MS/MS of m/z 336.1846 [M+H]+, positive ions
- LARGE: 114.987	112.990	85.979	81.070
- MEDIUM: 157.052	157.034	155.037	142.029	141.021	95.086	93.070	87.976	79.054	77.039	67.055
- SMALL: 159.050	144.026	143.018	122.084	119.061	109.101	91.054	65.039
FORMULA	C18H26ClN3O
FRAGMENTS	155.037 C7H8ClN2+, 112.990 C4H2ClN2+, 95.086 C7H11+, 81.070 C6H9+, 79.054 C6H7+
SMILES	CC(C)c1ncc(Cl)c(C(=O)N2CCCCC3CCCCC32)n1
INSTRUMENT	Bruker timsTOF Pro 2
COLLISION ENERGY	60 eV
CCS	178.4
